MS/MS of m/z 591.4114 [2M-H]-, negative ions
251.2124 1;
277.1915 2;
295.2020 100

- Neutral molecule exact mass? 296.2100
- Proposed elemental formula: C16H28N2O3
- Annotated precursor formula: C32H55N4O6-
- Unsaturation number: 4
- Translate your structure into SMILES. CC1CCCC(C(=O)O)N1CC(=O)NCC1CCCCC1
- MS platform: Bruker timsTOF Pro 2
- Which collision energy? 40 eV
- CCS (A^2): 243.6
